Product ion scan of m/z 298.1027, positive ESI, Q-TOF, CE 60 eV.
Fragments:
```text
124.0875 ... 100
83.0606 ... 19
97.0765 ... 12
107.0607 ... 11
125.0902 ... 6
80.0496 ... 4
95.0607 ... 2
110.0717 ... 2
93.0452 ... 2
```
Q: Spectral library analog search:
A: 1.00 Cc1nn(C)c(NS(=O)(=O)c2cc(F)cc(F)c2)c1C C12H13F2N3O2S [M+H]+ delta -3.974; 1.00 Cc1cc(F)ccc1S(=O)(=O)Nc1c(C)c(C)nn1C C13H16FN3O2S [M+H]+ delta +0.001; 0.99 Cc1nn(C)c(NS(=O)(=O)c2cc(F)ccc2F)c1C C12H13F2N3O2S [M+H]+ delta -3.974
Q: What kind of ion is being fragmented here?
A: [M+H]+
Q: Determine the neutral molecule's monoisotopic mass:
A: 297.0947
Q: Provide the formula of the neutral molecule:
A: C13H16FN3O2S
Q: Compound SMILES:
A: Cc1ccc(S(=O)(=O)Nc2c(C)c(C)nn2C)cc1F
